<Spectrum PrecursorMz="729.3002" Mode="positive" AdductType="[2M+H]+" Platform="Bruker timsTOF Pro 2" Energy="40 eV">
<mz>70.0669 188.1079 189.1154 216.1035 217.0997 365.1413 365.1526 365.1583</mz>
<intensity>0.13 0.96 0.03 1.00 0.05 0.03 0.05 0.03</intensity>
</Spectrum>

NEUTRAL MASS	364.1457
FORMULA	C18H24N2O4S
FRAGMENTS	365.1526 C18H25N2O4S+; 217.0997 C9H17N2O2S+; 216.1035 C13H14NO2+; 188.1079 C12H14NO+; 70.0669 C4H8N+
DIAGNOSTIC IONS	70.0669 = pyrrolinium (proline/pyrrolidine immonium)
SMILES	CN(C(=O)C1CCCN1C(=O)Cc1ccccc1)C1CCS(=O)(=O)C1
